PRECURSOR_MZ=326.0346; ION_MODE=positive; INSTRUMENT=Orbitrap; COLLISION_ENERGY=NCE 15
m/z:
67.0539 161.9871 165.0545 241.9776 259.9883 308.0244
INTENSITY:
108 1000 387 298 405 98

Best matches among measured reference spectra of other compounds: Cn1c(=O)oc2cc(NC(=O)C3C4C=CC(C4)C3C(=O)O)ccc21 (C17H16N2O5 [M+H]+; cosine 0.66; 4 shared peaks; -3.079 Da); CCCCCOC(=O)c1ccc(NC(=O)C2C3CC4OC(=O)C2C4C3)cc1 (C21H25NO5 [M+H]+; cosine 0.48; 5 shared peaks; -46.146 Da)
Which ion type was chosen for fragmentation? [M+H]+
Suggest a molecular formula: C15H13Cl2NO3
Count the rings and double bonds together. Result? 9
Compound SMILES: O=C(O)C1C2C=CC(C2)C1C(=O)Nc1ccc(Cl)c(Cl)c1
